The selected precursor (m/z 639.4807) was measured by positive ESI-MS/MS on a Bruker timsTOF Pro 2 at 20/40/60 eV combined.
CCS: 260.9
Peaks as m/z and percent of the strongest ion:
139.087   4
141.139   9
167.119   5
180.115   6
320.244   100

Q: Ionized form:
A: [2M+H]+
Q: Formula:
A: C17H29N5O
Q: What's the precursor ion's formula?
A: C34H59N10O2+
Q: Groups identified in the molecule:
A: tertiary amine, urea, pyrrolidine, pyrazole
Q: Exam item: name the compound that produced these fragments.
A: (1R)-N-[3,5-dimethyl-1-(propan-2-yl)-1H-pyrazol-4-yl]-3-methyl-3,9-diazabicyclo[4.2.1]nonane-9-carboxamide
Q: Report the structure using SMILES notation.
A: CN1CCC2CCC(C1)N2C(=O)Nc1c(C)nn(C(C)C)c1C
